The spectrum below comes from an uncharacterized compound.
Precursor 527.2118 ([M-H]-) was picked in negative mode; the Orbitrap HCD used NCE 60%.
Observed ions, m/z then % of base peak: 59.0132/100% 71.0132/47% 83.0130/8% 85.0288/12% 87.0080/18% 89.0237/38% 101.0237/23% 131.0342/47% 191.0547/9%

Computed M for [M-H]-: 527.2118 + 1.0073 = 528.2191
Of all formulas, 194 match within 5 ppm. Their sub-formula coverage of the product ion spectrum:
C24H39F3O5S2 0.0 ppm, 100%
C18H33FN6O11 -0.1 ppm, 100%
C22H28N10O6 -0.5 ppm, 100%
C25H36O12 -3.0 ppm, 100%
Equal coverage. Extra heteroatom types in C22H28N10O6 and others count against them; C25H36O12 stands (-3.0 ppm, RDBE 8).
Fragment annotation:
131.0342 C5H7O4-, loss of C20H28O8
101.0237 C4H5O3-, loss of C21H30O9
89.0237 C3H5O3-, loss of C22H30O9
87.0080 C3H3O3-, loss of C22H32O9
85.0288 C4H5O2-, loss of C21H30O10
71.0132 C3H3O2-, loss of C22H32O10
59.0132 C2H3O2-, loss of C23H32O10; acetate or sugar cross-ring ion
Annotated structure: Coreoside b (C25H36O12), OCC=CC#CC#CC=CCCC(CCO)OC1OC(CO)C(O)C(O)C1OC1OCC(O)C(O)C1O
